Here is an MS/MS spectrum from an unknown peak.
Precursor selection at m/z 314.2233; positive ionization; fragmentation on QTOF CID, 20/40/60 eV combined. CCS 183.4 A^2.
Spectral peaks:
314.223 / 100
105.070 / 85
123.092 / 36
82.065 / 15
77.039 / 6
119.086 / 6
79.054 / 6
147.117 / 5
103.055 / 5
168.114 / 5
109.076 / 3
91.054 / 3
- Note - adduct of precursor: [M+H]+
- MolecularFormula: C19H27N3O
- Name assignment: N-[2-methyl-1-(2-methylphenyl)propyl]-2-(1,3,5-trimethyl-1H-pyrazol-4-yl)acetamide
- Connectivity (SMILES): Cc1ccccc1C(NC(=O)Cc1c(C)nn(C)c1C)C(C)C
